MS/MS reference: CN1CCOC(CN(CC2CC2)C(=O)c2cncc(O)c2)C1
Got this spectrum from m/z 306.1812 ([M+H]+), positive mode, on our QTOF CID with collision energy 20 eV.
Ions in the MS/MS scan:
{"masses": [306.1821, 252.1352, 114.0920, 207.1132, 112.0765, 168.1390, 122.0250, 178.0865, 84.0814], "heights": [100.0, 50.3, 19.4, 8.7, 8.5, 4.7, 2.6, 2.4, 2.1], "assignment": ["C16H24N3O3+", "C12H18N3O3+", "C6H12NO+", "C11H15N2O2+", "C6H10NO+", "C10H18NO+", "C6H4NO2+", "C10H12NO2+", "C5H10N+"]}
Ion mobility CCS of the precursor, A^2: 180.4
